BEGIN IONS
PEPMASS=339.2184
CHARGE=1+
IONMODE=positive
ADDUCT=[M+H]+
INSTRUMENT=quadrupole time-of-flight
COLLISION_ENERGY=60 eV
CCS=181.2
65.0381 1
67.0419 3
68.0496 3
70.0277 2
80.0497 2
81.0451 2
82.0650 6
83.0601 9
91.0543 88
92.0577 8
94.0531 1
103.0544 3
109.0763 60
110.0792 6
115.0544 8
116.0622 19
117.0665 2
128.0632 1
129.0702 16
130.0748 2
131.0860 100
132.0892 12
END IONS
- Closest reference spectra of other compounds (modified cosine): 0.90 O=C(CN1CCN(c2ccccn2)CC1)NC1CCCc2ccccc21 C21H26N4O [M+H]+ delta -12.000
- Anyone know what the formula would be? C20H26N4O
- Major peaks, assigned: 131.0860 C10H11+, 129.0702 C10H9+, 116.0622 C9H8+, 109.0763 C6H9N2+, 91.0543 C7H7+
- Give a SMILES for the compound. CC(NC(=O)N(C1CC1)C1CCCc2ccccc21)c1cnn(C)c1
- What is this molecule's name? 1-cyclopropyl-3-[1-(1-methyl-1H-pyrazol-4-yl)ethyl]-1-(1,2,3,4-tetrahydronaphthalen-1-yl)urea
